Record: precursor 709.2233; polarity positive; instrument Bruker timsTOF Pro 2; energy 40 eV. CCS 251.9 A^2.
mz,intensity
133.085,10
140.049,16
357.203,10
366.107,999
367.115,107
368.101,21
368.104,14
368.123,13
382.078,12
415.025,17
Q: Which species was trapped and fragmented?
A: [2M+Na]+
Q: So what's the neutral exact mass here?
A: 343.1168
Q: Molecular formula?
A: C17H17N3O5
Q: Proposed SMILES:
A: COc1cccc2cc(C(=O)N3CCOCC3c3nnc(C)o3)oc12
